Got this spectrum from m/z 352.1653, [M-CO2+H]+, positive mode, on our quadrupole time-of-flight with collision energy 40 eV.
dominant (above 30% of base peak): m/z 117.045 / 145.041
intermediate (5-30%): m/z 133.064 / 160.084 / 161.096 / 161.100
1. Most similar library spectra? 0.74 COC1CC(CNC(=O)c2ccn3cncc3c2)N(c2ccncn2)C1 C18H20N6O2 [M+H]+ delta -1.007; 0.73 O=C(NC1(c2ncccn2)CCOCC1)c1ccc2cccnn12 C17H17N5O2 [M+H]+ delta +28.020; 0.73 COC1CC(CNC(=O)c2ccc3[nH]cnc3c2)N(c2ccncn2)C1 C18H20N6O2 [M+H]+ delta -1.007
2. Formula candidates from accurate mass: C21H21N3O5 (-0.7 ppm), C15H27Cl2N5O3 (-3.1 ppm), C12H26N7O4PS (-6.6 ppm), C23H23FNO2P (+7.1 ppm); 127 CHNOPSFCl formulas within 10 ppm
3. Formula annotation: C21H21N3O5
4. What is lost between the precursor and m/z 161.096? C9H9N3O2
5. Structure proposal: C1(CC(=O)O)c2cc(OC)c(OC)cc2CCN1C(=O)c1cccc2cn[nH]c12
6. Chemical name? 2-[2-(1H-indazole-7-carbonyl)-6,7-dimethoxy-1,2,3,4-tetrahydroisoquinolin-1-yl]acetic acid
